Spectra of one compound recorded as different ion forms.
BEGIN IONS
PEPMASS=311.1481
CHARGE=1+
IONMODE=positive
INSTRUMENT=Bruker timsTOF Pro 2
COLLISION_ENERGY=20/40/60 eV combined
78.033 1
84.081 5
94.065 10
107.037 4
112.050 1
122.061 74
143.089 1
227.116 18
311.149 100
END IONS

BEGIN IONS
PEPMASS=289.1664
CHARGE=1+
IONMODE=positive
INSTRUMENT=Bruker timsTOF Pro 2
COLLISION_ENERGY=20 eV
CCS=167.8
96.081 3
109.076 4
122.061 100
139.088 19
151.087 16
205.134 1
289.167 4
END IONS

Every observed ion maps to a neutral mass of 288.1589 from 311.1481 as [M+Na]+; 288.1591 from 289.1664 as [M+H]+.
formula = C15H20N4O2
fragments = from the [M+H]+ precursor, 151.087 C8H11N2O+; 139.088 C7H11N2O+; 122.061 C7H8NO+; 109.076 C6H9N2+; 96.081 C6H10N+
name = N-[1-cyclopropyl-1-(5-methyl-1,2,4-oxadiazol-3-yl)ethyl]-2-ethyl-1H-pyrrole-3-carboxamide
smiles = C1CC1C(C)(NC(=O)c1cc[nH]c1CC)c1noc(C)n1
